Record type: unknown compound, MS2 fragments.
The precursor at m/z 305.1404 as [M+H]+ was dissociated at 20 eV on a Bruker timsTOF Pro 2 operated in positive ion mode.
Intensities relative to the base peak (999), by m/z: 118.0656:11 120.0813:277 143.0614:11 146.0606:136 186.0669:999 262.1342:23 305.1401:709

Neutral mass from [M+H]+: 305.1404 - 1.0073 = 304.1331 Da.
Accurate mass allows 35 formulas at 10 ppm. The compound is C18H16N4O (+2.3 ppm, 13 rings plus double bonds).
How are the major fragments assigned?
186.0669 C10H8N3O+, loss of C8H9N
146.0606 C9H8NO+, loss of C9H9N3
120.0813 C8H10N+, loss of C10H7N3O
Fragment-to-structure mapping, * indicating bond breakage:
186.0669 *C(=O)Nc1cnn(-c2ccccc2)c1
146.0606 *C(=O)N1Cc2ccccc2C1
120.0813 *N1Cc2ccccc2C1
Taken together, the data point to O=C(Nc1cnn(-c2ccccc2)c1)N1Cc2ccccc2C1 (C18H16N4O).
